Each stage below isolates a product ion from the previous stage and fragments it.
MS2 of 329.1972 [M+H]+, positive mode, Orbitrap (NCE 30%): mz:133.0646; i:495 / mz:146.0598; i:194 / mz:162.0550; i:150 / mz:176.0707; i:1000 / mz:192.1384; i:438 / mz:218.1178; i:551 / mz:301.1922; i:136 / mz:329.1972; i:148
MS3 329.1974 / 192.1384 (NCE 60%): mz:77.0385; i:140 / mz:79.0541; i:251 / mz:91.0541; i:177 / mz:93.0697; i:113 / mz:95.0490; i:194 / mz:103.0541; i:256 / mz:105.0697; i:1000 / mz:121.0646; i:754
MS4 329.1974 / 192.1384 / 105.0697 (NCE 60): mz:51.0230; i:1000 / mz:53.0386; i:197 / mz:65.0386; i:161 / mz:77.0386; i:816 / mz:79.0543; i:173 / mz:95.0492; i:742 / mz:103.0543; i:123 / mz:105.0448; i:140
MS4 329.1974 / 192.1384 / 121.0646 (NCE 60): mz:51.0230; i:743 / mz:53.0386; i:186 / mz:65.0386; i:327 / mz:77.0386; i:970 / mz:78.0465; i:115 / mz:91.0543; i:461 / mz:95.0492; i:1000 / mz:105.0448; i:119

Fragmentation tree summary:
C18H25N4O2+, minus C6H7N3O gives C12H18NO+, minus C4H9NO gives C8H9+
C18H25N4O2+, minus C6H7N3O gives C12H18NO+, minus C4H9N gives C8H9O+
Write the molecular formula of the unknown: C18H24N4O2. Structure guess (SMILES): CCCOc1ccc2c(c1)CCN(C(=O)Cc1cn(CC)nn1)C2.
